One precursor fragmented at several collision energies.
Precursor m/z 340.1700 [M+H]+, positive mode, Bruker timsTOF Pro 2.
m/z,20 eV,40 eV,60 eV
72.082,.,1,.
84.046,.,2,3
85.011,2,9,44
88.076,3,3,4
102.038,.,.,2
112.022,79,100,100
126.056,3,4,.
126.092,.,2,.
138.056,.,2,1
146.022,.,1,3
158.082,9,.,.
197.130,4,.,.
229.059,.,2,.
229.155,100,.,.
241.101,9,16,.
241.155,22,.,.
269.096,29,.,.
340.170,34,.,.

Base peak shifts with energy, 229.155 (C11H21N2O3+) first, then 112.022 (C5H6NS+) at the top of the ramp.
{"formula": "C16H25N3O3S", "smiles": "C1(=O)CC(C(=O)N(CCOC)Cc2scnc2C)CN1CCC"}
